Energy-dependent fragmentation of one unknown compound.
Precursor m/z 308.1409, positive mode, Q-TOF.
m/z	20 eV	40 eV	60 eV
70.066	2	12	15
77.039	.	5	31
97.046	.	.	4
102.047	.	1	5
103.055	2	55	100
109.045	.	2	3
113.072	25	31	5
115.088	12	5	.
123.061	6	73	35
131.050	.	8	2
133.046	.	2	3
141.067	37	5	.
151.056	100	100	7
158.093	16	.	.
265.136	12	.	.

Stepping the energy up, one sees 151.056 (C9H8FO+) lose its lead to 103.055 (C8H7+).
PRECURSOR_TYPE:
[M+H]+
Molecular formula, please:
C15H18FN3O3
Structure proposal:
NC(=O)N1CCCC1C(=O)NC1CCOc2c(F)cccc21
